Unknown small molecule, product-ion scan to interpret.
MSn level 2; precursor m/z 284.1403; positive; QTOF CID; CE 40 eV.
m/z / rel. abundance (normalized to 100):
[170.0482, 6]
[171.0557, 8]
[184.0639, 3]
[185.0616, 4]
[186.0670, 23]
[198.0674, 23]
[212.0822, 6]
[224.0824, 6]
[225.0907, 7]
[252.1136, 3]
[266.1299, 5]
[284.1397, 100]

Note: [M+H]+ assumed; M = 284.1403 - 1.0073 = 283.1330 Da.
Mass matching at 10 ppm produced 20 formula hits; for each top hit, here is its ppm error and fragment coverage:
C7H19FN7O2P +3.0 ppm, 85%
C16H17N3O2 +3.3 ppm, 96%
C8H21N5O4S +5.6 ppm, 96%
C11H18ClN7 +6.4 ppm, 87%
C9H14FN9O +8.8 ppm, 90%
Rather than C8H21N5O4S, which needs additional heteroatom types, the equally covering C16H17N3O2 is selected (+3.3 ppm, RDBE 10).
How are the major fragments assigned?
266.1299 C16H16N3O+, loss of water (H2O)
224.0824 C13H10N3O+, loss of C3H8O
212.0822 C12H10N3O+, loss of C4H8O
198.0674 C11H8N3O+, loss of C5H10O
186.0670 C10H8N3O+, loss of C6H10O
171.0557 C10H7N2O+, loss of C6H11NO
170.0482 C10H6N2O+, loss of C6H12NO
Result: (1-{8-oxa-3,5-diazatricyclo[7.4.0.0,2,7]trideca-1(9),2(7),3,5,10,12-hexaen-6-yl}piperidin-3-yl)methanol | C16H17N3O2 | OCC1CCCN(c2ncnc3c2oc2ccccc23)C1
